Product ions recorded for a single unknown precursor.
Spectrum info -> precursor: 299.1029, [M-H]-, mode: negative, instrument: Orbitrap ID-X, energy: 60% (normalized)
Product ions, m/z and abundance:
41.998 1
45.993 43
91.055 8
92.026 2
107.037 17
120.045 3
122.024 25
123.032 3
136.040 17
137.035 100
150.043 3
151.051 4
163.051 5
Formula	C16H16N2O4
Smiles	O=C(O)c1cc([N+](=O)[O-])ccc1NCCCc1ccccc1
Name	NPPB
